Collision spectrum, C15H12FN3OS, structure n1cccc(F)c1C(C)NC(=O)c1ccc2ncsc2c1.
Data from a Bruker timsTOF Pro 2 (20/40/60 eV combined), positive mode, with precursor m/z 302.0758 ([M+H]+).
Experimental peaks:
{90.034, 5} [C6H4N+];
{106.995, 5};
{124.056, 27} [C7H7FN+];
{134.006, 64} [C7H4NS+];
{162.002, 100} [C8H4NOS+];
{163.999, 6};
{179.028, 3} [C8H7N2OS+];
{284.065, 2} [C15H11FN3S+];
{302.076, 16} [C15H13FN3OS+]
